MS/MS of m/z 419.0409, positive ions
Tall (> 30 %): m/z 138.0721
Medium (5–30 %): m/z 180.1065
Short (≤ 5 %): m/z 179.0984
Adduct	[M+H]+
Neutral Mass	418.0321
Candidate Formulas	C17H17Cl2FN2O3S (+3.7 ppm), C22H9F2N2O3P (+4.2 ppm), C8H16ClF4N6O3PS (-7.3 ppm); 318 CHNOPSFCl formulas within 10 ppm
Formula	C17H17Cl2FN2O3S
Smiles	COc1c(S(=O)(=O)N2CCN(c3ccccc3F)CC2)ccc(Cl)c1Cl
Instrument	Bruker timsTOF Pro 2
Collision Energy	40 eV
Ccs	189.9
